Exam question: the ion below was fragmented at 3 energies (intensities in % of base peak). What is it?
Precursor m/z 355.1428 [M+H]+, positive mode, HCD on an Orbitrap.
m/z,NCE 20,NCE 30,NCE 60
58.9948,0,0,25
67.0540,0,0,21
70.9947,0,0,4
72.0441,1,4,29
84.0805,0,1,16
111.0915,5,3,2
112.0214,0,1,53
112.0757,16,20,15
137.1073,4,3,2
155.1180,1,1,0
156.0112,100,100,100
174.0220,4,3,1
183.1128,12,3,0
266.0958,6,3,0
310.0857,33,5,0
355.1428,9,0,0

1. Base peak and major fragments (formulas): 310.0857 C13H16N3O4S+; 183.1128 C9H15N2O2+; 156.0112 C6H6NO2S+; 112.0757 C6H10NO+; 112.0214 C5H6NS+; 84.0805 C5H10N+; 72.0441 C3H6NO+; 67.0540 C5H7+
2. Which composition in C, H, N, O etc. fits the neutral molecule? C15H22N4O4S
3. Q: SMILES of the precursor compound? CC(NC(=O)C1CCN(C(=O)N(C)C)CC1)c1ncc(C(=O)O)s1
